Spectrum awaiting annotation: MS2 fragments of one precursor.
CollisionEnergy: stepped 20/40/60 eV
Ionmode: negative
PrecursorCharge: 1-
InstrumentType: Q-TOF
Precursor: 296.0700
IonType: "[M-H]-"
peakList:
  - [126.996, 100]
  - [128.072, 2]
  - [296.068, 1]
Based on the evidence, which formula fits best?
C14H16ClNO4
Candidate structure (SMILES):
CC1(C(=O)O)CCCN1C(=O)COc1ccc(Cl)cc1
